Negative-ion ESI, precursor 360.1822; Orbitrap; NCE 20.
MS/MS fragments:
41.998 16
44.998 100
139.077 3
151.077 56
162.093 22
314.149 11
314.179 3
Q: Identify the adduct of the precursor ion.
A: [M+HCOO]-
Q: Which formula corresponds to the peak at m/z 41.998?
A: CNO-
Q: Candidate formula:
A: C19H25NO3
Q: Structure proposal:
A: O=C(NCCC(O)c1cc(C)oc1C)C(CC)c1ccccc1
